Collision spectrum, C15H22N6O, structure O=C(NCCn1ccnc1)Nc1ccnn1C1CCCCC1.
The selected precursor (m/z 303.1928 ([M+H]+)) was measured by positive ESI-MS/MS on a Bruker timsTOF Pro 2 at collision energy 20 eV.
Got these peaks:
[138.067, 67] [C6H8N3O+], [153.077, 174] [C6H9N4O+], [166.135, 87] [C9H16N3+], [235.156, 999] [C12H19N4O+], [303.193, 246] [C15H23N6O+]
